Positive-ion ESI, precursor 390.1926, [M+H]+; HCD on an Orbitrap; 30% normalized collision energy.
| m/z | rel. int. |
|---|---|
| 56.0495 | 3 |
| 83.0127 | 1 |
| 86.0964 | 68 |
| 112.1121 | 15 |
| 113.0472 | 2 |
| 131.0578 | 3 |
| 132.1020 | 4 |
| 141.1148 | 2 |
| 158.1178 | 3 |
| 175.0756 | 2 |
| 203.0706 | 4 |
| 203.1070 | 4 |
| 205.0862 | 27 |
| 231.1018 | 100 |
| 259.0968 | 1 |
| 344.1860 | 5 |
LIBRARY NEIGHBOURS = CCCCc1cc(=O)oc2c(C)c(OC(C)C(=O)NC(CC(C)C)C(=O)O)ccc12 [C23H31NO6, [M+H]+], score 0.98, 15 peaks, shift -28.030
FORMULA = C21H27NO6
PRECURSOR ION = C21H28NO6+
FRAGMENTS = 231.1018 C14H15O3+; 205.0862 C12H13O3+; 86.0964 C5H12N+
DIAGNOSTIC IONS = 86.0964 = leucine/isoleucine immonium
CLASS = Organic acids and derivatives / Carboxylic acids and derivatives
NAME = EiM07-16861
SMILES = CC(C)CC(NC(=O)C(C)Oc1ccc2c(CC)cc(=O)oc2c1C)C(=O)O
